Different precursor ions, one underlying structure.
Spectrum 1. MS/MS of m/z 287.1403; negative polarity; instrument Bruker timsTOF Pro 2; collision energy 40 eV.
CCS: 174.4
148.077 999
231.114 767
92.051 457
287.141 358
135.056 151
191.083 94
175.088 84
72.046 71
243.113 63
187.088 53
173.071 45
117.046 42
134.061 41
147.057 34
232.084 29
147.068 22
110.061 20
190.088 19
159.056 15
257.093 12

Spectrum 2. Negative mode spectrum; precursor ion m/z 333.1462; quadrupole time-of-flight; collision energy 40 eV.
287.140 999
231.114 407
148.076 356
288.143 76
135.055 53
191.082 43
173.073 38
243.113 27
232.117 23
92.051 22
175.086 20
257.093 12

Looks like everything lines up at 288.1476 from 287.1403 as [M-H]-, 288.1480 from 333.1462 as [M+HCOO]- neutral.
Which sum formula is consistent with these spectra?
C16H20N2O3
Assigned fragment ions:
from the [M-H]- precursor, 231.114 C13H15N2O2-; 191.083 C10H11N2O2-; 148.077 C9H10NO-; 135.056 C7H7N2O-; 92.051 C6H6N-
Identify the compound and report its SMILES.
CCC(=O)Nc1cccc(C(=O)NC2CC3CCC2O3)c1
